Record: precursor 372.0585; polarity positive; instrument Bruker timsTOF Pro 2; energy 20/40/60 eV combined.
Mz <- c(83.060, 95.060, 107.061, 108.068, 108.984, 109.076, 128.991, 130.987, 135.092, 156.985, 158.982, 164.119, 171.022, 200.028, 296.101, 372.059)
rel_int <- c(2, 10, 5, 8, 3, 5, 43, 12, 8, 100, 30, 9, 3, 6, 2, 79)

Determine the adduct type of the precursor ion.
[M+H]+
Exact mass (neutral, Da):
371.0507
Composition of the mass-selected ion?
C15H16ClFN3O3S+
Assign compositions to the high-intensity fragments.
135.092 C8H11N2+; 128.991 C6H3ClF+; 108.068 C6H8N2+; 107.061 C6H7N2+; 95.060 C5H7N2+
What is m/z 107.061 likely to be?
C6H7N2+
Neutral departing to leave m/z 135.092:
C7H5ClFNO3S
Which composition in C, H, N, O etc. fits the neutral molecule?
C15H15ClFN3O3S
RDB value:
9
Groups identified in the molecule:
amide; sulfone; benzene ring; pyrazole; aryl fluoride; aryl chloride
Please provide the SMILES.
Cn1cc(C2CS(=O)(=O)CCN2C(=O)c2cc(F)cc(Cl)c2)cn1
